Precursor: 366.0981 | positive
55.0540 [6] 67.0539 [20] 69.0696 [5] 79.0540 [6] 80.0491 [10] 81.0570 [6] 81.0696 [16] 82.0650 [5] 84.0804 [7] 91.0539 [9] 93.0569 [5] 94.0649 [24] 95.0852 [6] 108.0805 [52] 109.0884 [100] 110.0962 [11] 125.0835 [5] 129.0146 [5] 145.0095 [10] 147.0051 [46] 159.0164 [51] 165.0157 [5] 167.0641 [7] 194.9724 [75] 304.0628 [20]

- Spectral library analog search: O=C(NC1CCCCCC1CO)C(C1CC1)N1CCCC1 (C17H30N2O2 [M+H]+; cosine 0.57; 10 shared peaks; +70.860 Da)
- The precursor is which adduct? [M+H]+
- What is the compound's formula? C15H18F3NO4S
- What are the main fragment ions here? 194.9724 C6H2F3O2S+, 109.0884 C7H11N+, 108.0805 C7H10N+
- Structure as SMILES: CC(CC(=O)O)C1CCCN(S(=O)(=O)c2ccc(F)c(F)c2F)C1
- Instrument: Orbitrap ID-X
- Energy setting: 60% (normalized)
